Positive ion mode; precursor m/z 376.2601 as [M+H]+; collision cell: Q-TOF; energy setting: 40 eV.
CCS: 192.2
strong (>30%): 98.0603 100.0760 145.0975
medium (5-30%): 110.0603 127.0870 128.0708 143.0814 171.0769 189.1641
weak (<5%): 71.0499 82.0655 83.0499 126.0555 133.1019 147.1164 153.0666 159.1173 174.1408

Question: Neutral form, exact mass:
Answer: 375.2522
Question: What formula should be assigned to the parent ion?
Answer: C21H34N3O3+
Question: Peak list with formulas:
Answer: 189.1641 C14H21+; 145.0975 C6H13N2O2+; 143.0814 C6H11N2O2+; 128.0708 C6H10NO2+; 127.0870 C6H11N2O+; 110.0603 C6H8NO+; 100.0760 C5H10NO+; 98.0603 C5H8NO+
Question: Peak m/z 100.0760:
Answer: C5H10NO+
Question: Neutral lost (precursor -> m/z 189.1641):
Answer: C7H13N3O3
Question: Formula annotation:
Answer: C21H33N3O3
Question: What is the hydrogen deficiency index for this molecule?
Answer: 7
Question: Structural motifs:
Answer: amide, alcohol, urea, benzene ring, piperidine
Question: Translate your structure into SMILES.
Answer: Cc1cc(C(C)(C)C)cc(C)c1CCNC(=O)N1CCC(O)(C(N)=O)CC1
